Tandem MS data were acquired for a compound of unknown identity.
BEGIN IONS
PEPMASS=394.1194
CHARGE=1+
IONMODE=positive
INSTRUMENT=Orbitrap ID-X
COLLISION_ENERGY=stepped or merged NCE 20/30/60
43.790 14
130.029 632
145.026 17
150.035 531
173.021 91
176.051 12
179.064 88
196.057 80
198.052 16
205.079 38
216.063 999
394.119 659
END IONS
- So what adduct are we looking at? [M+H]+
- Assigned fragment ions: 216.063 C10H9F3NO+, 205.079 C11H13N2S+, 196.057 C10H8F2NO+, 179.064 C9H11N2S+, 173.021 C8H4F3O+, 150.035 C8H5FNO+, 130.029 C8H4NO+
- Which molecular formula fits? C19H18F3N3OS
- Which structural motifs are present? amide, benzene ring, thiophene, pyrazole, trifluoromethyl
- In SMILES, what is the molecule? Cc1nn(CCNC(=O)c2ccccc2C(F)(F)F)c(C)c1-c1cccs1
